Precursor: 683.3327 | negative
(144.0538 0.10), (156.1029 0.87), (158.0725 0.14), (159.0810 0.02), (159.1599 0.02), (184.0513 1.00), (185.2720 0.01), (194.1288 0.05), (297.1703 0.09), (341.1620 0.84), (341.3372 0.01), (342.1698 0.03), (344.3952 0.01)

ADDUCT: [2M-H]-
FORMULA: C18H22N4O3
FRAGMENTS: 341.1620 C18H21N4O3-; 184.0513 C10H6N3O-; 158.0725 C9H8N3-; 156.1029 C8H14NO2-
GROUPS: carboxylic acid, amide, benzene ring, piperidine
SMILES: O=C(O)CCC1CCCN(C(=O)Cn2cnc(-c3ccccc3)n2)C1
INSTRUMENT: Bruker timsTOF Pro 2
COLLISION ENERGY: 60 eV
CCS: 259.7
